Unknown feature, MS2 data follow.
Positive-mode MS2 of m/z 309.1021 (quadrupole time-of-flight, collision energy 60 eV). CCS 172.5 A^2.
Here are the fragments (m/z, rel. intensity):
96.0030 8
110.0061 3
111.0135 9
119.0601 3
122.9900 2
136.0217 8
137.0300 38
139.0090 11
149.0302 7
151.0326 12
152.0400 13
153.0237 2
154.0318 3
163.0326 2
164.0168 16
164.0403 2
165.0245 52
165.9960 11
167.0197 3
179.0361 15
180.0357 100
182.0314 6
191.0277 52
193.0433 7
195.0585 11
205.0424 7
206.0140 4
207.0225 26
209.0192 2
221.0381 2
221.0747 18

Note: [M+H]+ assumed; M = 309.1021 - 1.0073 = 308.0948 Da.
Mass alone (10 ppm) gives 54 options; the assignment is C13H16N4O3S, error +1.7 ppm, RDBE 8.
Can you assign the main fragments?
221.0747 C11H13N2OS+, loss of C2H4N2O2
207.0225 C9H7N2O2S+, loss of C4H10N2O
191.0277 C9H7N2OS+, loss of C4H10N2O2
180.0357 C8H8N2OS+, loss of C5H9N2O2
137.0300 C7H7NS+, loss of C6H10N3O3
Substructures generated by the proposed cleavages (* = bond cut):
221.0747 *c1cc2nc(C)sc2cc1NC(=O)C(*)C
191.0277 *Nc1cc2sc(C)nc2cc1OC
Structure: COc1cc2nc(C)sc2cc1NC(=O)C(C)NC(N)=O (C13H16N4O3S).
